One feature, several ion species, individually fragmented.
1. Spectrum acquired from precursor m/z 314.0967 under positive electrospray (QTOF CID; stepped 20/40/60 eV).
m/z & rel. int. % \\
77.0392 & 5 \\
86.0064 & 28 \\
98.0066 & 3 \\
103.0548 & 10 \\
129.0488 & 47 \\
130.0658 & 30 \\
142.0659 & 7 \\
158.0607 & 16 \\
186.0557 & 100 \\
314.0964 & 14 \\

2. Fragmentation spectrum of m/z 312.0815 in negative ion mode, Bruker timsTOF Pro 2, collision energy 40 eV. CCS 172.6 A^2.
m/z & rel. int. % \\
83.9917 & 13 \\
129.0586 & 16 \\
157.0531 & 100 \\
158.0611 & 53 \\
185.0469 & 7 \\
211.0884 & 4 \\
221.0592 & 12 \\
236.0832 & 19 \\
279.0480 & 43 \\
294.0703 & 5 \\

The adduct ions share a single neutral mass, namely 313.0894 from 314.0967 as [M+H]+, 313.0888 from 312.0815 as [M-H]-.
Q: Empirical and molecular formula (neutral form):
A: C16H15N3O2S
Q: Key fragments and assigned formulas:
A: from the [M-H]- precursor, 279.0480 C15H9N3OS-, 158.0611 C10H8NO-, 157.0531 C10H7NO-, 129.0586 C9H7N-, 83.9917 C3H2NS-
Q: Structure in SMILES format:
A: Cc1cccc2c(O)c(C(=O)N(C)Cc3nccs3)cnc12
